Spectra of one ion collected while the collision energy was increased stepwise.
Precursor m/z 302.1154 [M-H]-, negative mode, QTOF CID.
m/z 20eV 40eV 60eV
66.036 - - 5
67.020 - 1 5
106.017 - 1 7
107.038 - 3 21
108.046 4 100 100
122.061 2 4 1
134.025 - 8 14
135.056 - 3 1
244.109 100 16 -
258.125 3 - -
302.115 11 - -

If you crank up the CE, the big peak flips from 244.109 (C13H14N3O2-) to 108.046 (C6H6NO-).
Fragments: 244.109 C13H14N3O2-, 134.025 C7H4NO2-, 108.046 C6H6NO-, 107.038 C6H5NO-
Formula: C15H17N3O4
Smiles: CCn1ccc(CC(=O)Nc2cccc(OCC(=O)O)c2)n1
